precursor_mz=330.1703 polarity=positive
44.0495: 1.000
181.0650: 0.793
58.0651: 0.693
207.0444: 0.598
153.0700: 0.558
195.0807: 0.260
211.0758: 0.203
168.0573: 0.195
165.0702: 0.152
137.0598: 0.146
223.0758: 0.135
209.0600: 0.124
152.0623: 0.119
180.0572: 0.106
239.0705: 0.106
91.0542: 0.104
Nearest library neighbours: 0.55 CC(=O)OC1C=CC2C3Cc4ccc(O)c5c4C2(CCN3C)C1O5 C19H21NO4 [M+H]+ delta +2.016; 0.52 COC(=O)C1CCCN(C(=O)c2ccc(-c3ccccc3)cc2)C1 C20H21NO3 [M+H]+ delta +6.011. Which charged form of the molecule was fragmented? [M+H]+. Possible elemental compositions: C11H25ClFN5O3 (+0.1 ppm), C10H25FN5O4P (+0.6 ppm), C19H23NO4 (+1.0 ppm), C17H25F2NOS (+1.6 ppm); 17 CHNOPSFCl formulas within 5 ppm. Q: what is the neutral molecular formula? C19H23NO4. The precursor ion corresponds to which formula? C19H24NO4+. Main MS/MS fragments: 211.0758 C14H11O2+; 195.0807 C14H11O+; 181.0650 C13H9O+; 168.0573 C12H8O+; 153.0700 C12H9+; 137.0598 C8H9O2+; 58.0651 C3H8N+; 44.0495 C2H6N+. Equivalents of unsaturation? 9. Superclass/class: Alkaloids and derivatives > Morphinans. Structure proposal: COC1=CC2C3Cc4ccc(OC)c(O)c4C2(CCN3C)CC1=O. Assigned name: Sinomenine. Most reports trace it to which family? Menispermaceae. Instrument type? Orbitrap ID-X. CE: 60% (normalized).
